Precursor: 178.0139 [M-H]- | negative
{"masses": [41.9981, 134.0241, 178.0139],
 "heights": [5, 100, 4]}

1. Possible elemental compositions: C6H7F2NOS (-2.6 ppm), C9H6FNS (+3.8 ppm), C8H5NO4 (-3.8 ppm)
2. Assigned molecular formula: C8H5NO4
3. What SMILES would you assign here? OC(=O)c1cccc2[nH]c(=O)oc12
4. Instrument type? Orbitrap ID-X
5. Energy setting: NCE 30%
